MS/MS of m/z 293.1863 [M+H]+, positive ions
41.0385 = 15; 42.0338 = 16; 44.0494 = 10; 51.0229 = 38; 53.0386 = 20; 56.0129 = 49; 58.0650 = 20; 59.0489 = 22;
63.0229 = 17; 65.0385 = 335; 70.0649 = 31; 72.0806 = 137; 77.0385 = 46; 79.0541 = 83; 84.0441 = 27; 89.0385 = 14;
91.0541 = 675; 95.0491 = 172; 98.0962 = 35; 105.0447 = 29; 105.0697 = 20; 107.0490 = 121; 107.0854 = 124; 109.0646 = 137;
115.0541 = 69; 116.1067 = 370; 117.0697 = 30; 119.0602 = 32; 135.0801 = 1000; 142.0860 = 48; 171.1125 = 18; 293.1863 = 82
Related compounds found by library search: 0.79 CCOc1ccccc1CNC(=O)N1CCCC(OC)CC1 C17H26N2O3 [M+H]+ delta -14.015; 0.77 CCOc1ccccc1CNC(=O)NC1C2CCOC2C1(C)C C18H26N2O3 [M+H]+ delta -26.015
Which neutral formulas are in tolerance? C16H24N2O3 (+1.1 ppm), C14H26F2N2S (+1.9 ppm), C11H25ClN6O (+4.1 ppm); 7 CHNOPSFCl formulas within 5 ppm
Determine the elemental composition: C16H24N2O3
Identify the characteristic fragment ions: 91.0541 = benzyl/tropylium
SMILES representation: CCOc1ccccc1CNC(=O)N1CCCOC(C)C1
Which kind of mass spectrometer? Orbitrap ID-X, MSn scans merged into one pseudo-MS2
Energy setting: stepped or merged NCE 15/20/40/60
